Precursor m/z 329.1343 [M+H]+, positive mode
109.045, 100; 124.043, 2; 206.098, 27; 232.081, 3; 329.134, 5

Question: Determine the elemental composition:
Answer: C15H21FN2O3S
Question: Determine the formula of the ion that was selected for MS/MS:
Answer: C15H22FN2O3S+
Question: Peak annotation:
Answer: 206.098 C12H13FNO+; 109.045 C7H6F+
Question: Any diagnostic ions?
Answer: 109.045 = fluorobenzyl
Question: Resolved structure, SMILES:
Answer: c1ccc(CN(C(=O)NCCS(C)(=O)=O)C2CCC2)c(F)c1
Question: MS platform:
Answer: Bruker timsTOF Pro 2
Question: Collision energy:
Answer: 20 eV
Question: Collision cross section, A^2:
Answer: 170.3
